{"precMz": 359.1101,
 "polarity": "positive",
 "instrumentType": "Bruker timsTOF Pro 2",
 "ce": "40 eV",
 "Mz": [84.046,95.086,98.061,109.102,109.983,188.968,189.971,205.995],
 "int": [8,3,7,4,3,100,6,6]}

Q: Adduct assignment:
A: [M+H]+
Q: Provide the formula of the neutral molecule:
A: C15H22N2O4S2
Q: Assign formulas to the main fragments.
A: 205.995 C6H8NO3S2+; 188.968 C6H5O3S2+; 109.983 C5H2OS+; 109.102 C8H13+; 98.061 C5H8NO+; 95.086 C7H11+; 84.046 C4H6NO+
Q: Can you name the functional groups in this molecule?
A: amide; lactam; sulfone; thiophene
Q: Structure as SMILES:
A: CC(C)(C)C1NC(=O)CCC1NC(=O)c1cc(S(C)(=O)=O)cs1
